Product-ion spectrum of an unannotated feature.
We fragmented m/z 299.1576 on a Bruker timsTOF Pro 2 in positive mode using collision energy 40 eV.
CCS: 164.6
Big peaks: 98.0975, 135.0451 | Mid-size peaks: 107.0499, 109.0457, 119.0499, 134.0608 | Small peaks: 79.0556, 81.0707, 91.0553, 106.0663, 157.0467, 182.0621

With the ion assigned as [M+H]+, the free molecule has mass 299.1576 - 1.0073 = 298.1503.
The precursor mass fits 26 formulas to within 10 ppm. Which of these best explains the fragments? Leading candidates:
C12H21F3N2O3 -0.3 ppm, 100%
C10H18N8O3 +0.5 ppm, 96%
C15H20F2N2O2 +3.5 ppm, 100%
C14H22N2O5 -8.5 ppm, 94%
Although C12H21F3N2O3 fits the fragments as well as C15H20F2N2O2 does, the formula is C15H20F2N2O2 (+3.5 ppm, RDBE 6).
With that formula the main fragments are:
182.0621 C9H9FNO2+, loss of C6H12FN
157.0467 C8H7F2O+, loss of C7H14N2O
135.0451 C8H7O2+, loss of C7H14F2N2
98.0975 C6H12N+, loss of C9H9F2NO2
Matched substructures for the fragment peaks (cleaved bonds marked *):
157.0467 *Cc1ccccc1OC(F)F
135.0451 *Oc1ccccc1CC(*)=O
98.0975 *C1(C)CCNCC1
The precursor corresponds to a C15H20F2N2O2 species with structure CC1(NC(=O)Cc2ccccc2OC(F)F)CCNCC1.
